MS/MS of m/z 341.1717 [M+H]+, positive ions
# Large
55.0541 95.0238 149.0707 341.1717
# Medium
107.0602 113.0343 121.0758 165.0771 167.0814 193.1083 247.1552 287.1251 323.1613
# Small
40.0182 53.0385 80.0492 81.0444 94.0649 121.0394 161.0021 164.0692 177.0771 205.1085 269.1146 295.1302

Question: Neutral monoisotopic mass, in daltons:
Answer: 340.1648
Question: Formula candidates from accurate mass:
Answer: C17H20N6O2 (-1.0 ppm), C14H21FN6O3 (-4.4 ppm), C25H21F (+5.0 ppm); 25 CHNOPSFCl formulas within 5 ppm
Question: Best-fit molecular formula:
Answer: C17H20N6O2
Question: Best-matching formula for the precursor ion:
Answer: C17H21N6O2+
Question: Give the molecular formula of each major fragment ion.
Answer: 323.1613 C17H19N6O+; 287.1251 C13H15N6O2+; 193.1083 C9H13N4O+; 165.0771 C7H9N4O+; 149.0707 C8H9N2O+; 121.0758 C7H9N2+; 95.0238 C4H3N2O+; 55.0541 C4H7+
Question: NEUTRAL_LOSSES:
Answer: H2O (water) to 323.1613
Question: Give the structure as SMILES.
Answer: c1cc(C(=O)Nc2n[nH]c3cc(C)n(CC)c(=O)c23)n(C2CCC2)n1
Question: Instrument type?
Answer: Orbitrap ID-X, MSn scans merged into one pseudo-MS2
Question: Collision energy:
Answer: NCE 15/20/40/60 merged
